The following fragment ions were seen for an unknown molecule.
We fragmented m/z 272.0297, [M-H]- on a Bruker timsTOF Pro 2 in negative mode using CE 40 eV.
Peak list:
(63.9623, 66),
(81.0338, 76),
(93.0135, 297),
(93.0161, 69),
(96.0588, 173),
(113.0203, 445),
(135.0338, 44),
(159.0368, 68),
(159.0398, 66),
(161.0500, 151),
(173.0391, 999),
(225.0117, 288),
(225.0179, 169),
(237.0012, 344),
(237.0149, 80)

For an [M-H]- ion, the uncharged species has mass 272.0297 + 1.0073 = 273.0370 Da.
Of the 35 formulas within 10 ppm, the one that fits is C10H9F2N3O2S (-5.0 ppm, RDBE 7).
Main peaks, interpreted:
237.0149 C10H6FN2O2S-, loss of FH2N
237.0012 C9H4FN3O2S-, loss of CH4F
113.0203 C6H3F2-, loss of C4H5N3O2S
63.9623 O2S-, loss of C10H8F2N3
Observed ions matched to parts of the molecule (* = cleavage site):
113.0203 *c1ccc(F)cc1F
Here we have 2,4-difluoro-N-(1-methyl-1H-pyrazol-3-yl)benzene-1-sulfonamide, C10H9F2N3O2S, whose SMILES is S(=O)(=O)(Nc1ccn(C)n1)c1ccc(F)cc1F.
